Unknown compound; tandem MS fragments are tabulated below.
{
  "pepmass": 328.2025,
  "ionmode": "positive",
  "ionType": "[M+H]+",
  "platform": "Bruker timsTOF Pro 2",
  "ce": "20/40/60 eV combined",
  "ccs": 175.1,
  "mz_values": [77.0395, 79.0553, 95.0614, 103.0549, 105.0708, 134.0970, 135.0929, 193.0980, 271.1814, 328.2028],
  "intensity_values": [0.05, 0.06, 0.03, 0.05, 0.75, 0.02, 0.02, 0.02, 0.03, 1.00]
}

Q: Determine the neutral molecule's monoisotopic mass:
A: 327.1947
Q: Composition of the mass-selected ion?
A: C19H26N3O2+
Q: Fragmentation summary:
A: 105.0708 C8H9+, 103.0549 C8H7+, 79.0553 C6H7+, 77.0395 C6H5+
Q: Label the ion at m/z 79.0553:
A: C6H7+
Q: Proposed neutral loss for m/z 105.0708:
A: C11H17N3O2
Q: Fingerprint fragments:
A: 77.0395 = phenyl
Q: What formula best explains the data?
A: C19H25N3O2
Q: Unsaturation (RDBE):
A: 9
Q: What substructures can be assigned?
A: amide; benzene ring; pyrazole
Q: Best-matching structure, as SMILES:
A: Cc1ccccc1CN(C)C(=O)C1CCCOC1c1cnn(C)c1
